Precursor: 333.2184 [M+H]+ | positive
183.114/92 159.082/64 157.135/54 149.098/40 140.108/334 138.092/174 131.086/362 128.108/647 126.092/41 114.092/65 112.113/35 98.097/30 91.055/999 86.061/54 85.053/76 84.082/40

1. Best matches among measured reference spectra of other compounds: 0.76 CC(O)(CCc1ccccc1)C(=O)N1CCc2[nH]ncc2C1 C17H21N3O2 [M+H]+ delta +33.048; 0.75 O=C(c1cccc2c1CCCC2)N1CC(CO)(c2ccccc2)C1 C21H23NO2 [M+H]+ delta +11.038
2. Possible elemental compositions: C19H28N2O3 (+3.4 ppm), C16H32N2O3S (-6.7 ppm), C12H25FN8O2 (+8.0 ppm), C16H29F5O (-8.2 ppm); 19 CHNOPSFCl formulas within 10 ppm
3. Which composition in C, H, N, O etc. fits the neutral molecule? C19H28N2O3
4. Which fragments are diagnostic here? 91.055 = benzyl/tropylium
5. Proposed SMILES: CC(O)(CCc1ccccc1)C(=O)NCC1CN(C2CC2)CCO1
6. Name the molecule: N-[(4-cyclopropylmorpholin-2-yl)methyl]-2-hydroxy-2-methyl-4-phenylbutanamide
7. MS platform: Bruker timsTOF Pro 2
8. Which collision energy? 40 eV
9. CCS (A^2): 175.8
